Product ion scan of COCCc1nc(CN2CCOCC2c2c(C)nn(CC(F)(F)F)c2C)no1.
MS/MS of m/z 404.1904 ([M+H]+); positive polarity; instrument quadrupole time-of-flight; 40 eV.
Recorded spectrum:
m=98.060;h=2
m=124.037;h=3
m=184.108;h=2
m=191.080;h=100
m=203.079;h=2
m=205.095;h=12
m=221.090;h=7
m=258.119;h=2
m=276.132;h=7
Ion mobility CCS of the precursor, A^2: 188.9
